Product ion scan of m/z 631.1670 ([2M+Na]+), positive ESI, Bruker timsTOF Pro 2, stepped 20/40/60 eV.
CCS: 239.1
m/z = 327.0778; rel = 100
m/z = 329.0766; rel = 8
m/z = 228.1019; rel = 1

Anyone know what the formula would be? C15H16N2O3S
SMILES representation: COCc1ncsc1C(=O)N1CCCc2cccc(O)c21
Title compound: 1-[4-(methoxymethyl)-1,3-thiazole-5-carbonyl]-1,2,3,4-tetrahydroquinolin-8-ol
